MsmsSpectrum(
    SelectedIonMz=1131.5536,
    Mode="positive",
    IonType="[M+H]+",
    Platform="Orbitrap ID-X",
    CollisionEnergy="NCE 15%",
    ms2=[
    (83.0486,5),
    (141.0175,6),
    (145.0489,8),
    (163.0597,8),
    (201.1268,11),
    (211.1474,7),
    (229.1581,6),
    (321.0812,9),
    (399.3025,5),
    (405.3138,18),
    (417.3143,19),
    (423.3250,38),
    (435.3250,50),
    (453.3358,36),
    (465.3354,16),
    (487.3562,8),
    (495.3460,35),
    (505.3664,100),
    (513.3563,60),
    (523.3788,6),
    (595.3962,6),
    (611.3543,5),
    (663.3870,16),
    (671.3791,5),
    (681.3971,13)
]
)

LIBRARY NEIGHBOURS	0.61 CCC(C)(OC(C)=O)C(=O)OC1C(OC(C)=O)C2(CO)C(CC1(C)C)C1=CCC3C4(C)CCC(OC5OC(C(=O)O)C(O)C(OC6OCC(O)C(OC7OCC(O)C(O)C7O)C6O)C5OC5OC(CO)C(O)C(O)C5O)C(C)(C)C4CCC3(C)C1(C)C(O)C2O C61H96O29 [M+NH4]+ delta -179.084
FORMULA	C55H86O24
FRAGMENTS	681.3971 C40H57O9+; 513.3563 C32H49O5+; 495.3460 C32H47O4+; 163.0597 C6H11O5+; 145.0489 C6H9O4+
RDBE	13
NP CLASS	Terpenoids; Triterpenoids; Oleanane triterpenoids
SMILES	CC=C(C)C(=O)OC1C(OC(C)=O)C2(CO)C(O)CC3(C)C(=CCC4C5(C)CCC(OC6OC(C(=O)O)C(OC7OC(CO)C(O)C(O)C7O)C(O)C6OC6OC(CO)C(O)C(O)C6O)C(C)(CO)C5CCC43C)C2CC1(C)C
NAME	beta-Escin
